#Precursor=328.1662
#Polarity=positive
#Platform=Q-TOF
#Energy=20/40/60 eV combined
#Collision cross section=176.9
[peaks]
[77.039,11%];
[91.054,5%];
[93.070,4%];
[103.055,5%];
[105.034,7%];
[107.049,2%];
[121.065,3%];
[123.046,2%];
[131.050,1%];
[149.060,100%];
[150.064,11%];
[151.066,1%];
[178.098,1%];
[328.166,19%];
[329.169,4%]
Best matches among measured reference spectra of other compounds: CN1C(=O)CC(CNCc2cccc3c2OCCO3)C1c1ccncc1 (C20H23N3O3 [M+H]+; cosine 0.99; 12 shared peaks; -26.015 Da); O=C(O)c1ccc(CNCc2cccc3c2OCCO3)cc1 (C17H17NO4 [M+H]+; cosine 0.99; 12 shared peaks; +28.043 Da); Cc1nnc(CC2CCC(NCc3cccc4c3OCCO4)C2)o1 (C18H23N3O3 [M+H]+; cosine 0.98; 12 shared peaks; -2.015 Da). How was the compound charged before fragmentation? [M+H]+. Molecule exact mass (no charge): 327.1583. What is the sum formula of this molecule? C18H21N3O3. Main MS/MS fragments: 149.060 C9H9O2+, 105.034 C7H5O+, 77.039 C6H5+. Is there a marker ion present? 91.054 = benzyl/tropylium; 77.039 = phenyl. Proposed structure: N1(Cc2cccc3c2OCCO3)CCc2ncnc(OCC)c2C1.
